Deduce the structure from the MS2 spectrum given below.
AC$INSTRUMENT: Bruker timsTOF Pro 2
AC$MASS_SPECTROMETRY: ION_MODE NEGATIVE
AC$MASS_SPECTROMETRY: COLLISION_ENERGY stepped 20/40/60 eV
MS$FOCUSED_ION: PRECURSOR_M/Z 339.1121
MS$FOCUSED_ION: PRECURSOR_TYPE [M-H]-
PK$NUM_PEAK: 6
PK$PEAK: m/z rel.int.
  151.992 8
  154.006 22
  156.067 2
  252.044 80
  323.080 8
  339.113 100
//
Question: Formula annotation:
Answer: C16H21ClN2O4
Question: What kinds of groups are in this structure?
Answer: amide; lactam; methoxy; benzene ring; aryl chloride
Question: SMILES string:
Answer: COCCN1CC(C(=O)NCc2ccc(OC)c(Cl)c2)CC1=O
